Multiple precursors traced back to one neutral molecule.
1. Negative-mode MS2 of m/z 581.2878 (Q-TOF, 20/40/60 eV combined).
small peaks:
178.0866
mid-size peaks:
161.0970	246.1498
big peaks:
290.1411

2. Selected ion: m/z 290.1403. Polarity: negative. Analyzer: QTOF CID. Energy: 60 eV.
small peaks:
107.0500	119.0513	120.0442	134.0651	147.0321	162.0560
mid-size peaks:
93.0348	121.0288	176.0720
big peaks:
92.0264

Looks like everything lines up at 291.1475 from 581.2878 as [2M-H]-; 291.1476 from 290.1403 as [M-H]- neutral.
FORMULA	C16H21NO4
FRAGMENTS	from the [2M-H]- precursor, 290.1411 C16H20NO4-, 246.1498 C15H20NO2-, 161.0970 C11H13O-
SMILES	CCC(NC(=O)c1cccc(OC2CCCC2)c1)C(=O)O
